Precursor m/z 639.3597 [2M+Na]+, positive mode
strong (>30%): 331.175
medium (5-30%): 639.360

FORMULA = C15H24N4O3
INSTRUMENT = Bruker timsTOF Pro 2
COLLISION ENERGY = 20 eV
CCS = 258.7
